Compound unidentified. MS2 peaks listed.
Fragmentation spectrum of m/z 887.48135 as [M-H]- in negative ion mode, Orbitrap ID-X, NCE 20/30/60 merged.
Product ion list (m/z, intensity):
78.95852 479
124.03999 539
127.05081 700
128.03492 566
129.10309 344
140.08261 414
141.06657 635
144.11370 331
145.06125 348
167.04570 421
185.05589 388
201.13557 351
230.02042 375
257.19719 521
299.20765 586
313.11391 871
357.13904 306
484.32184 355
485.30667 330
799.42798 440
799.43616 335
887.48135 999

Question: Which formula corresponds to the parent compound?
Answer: C38H68N10O14
Question: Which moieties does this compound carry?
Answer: carboxylic acid, amide, alcohol, primary amine
Question: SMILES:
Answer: CC(=O)NC(CC(C)C)C(=O)NC(CCCCN)C(=O)NC(CCCCN)C(=O)NC(C(=O)NC(CCC(=O)O)C(=O)NC(C(=O)NC(CCC(N)=O)C(=O)O)C(C)O)C(C)O
